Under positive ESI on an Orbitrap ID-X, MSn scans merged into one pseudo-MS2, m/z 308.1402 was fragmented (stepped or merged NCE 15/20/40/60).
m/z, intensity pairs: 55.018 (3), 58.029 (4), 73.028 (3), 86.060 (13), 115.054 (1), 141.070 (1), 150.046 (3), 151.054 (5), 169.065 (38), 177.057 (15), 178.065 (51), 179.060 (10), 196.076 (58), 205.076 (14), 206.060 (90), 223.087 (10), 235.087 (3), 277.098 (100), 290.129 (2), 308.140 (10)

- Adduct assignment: [M+H]+
- Candidate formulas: C16H22NO3P (-2.6 ppm), C18H17N3O2 (+2.8 ppm), C8H15F2N9O2 (+4.1 ppm), C12H19F2N3O4 (-4.7 ppm); 19 CHNOPSFCl formulas within 5 ppm
- Based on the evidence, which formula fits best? C18H17N3O2
- Precursor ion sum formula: C18H18N3O2+
- List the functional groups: amide, nitrile, benzene ring
- Putative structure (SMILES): CNC(=O)CCNC(=O)c1ccccc1-c1ccccc1C#N
